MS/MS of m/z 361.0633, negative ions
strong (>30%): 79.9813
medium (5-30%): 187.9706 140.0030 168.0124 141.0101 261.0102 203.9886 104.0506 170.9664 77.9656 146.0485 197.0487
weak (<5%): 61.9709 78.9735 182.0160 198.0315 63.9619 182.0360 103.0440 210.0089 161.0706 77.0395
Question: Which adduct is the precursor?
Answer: [M-H]-
Question: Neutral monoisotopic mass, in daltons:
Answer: 362.0703
Question: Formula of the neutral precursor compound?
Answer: C14H19ClN2O5S
Question: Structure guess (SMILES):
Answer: c1(C)c(Cl)cc(C(=O)NC)cc1S(=O)(=O)NC(CCC)C(=O)O
Question: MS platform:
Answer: Bruker timsTOF Pro 2
Question: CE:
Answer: 60 eV
Question: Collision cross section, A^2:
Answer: 177.4
